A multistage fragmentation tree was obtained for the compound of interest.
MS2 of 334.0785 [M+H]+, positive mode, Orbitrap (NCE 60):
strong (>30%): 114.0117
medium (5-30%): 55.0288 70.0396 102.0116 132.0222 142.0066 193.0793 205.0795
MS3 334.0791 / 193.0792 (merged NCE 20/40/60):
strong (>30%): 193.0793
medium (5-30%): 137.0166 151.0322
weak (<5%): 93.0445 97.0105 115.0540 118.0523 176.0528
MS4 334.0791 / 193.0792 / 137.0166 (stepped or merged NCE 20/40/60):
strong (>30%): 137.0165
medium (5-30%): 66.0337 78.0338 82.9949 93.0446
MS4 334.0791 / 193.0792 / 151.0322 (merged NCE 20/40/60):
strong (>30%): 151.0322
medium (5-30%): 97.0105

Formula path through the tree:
C14H16N5OS2+, minus C4H3N3OS gives C10H13N2S+, minus C4H8 gives C6H5N2S+
C14H16N5OS2+, minus C4H3N3OS gives C10H13N2S+, minus C3H6 gives C7H7N2S+
FORMULA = C14H15N5OS2
SMILES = CC1CCc2c(sc(NC(=O)CSc3ncn[nH]3)c2C#N)C1
